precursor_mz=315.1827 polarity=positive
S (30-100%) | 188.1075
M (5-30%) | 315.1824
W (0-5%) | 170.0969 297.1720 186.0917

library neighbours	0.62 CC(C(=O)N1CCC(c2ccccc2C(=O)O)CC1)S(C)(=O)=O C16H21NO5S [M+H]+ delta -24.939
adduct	[M+H]+
formula	C17H22N4O2
smiles	Cc1ccc(N2CCCC2)c(C(=O)Nc2cc(CO)nn2C)c1
instrument	Bruker timsTOF Pro 2
collision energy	20 eV
ccs	183.4
